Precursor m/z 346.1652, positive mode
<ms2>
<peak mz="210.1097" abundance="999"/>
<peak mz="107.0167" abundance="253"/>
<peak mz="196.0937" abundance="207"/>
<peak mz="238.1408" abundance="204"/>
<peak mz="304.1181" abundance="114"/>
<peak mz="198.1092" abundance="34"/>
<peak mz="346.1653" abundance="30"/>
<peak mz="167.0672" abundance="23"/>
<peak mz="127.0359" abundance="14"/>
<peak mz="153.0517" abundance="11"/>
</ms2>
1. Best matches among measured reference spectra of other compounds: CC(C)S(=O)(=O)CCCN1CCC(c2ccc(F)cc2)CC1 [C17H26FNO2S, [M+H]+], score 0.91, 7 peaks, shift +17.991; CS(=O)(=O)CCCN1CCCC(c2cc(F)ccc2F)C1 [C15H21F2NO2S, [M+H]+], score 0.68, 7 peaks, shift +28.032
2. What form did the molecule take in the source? [M+H]+
3. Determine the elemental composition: C17H25F2NO2S
4. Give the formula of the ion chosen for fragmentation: C17H26F2NO2S+
5. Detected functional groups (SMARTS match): sulfone, tertiary amine, benzene ring, piperidine, aryl fluoride
6. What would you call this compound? 3-(2,5-difluorophenyl)-1-[3-(propane-2-sulfonyl)propyl]piperidine
7. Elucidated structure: CC(C)S(=O)(=O)CCCN1CCCC(c2cc(F)ccc2F)C1
8. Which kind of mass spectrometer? Bruker timsTOF Pro 2
9. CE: 40 eV
10. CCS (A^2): 178.4
